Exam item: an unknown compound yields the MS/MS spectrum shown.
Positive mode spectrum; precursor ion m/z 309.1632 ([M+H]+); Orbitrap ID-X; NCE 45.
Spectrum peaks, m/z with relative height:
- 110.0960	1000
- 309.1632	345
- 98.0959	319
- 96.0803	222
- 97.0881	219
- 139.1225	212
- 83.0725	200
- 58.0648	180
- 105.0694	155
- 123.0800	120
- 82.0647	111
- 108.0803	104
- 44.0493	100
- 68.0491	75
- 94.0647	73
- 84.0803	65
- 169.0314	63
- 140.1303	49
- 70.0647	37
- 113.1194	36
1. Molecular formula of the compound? C16H24N2O2S
2. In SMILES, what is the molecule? C1CC2CN(S(=O)(=O)c3ccc(C)cc3C)CC2CN1C
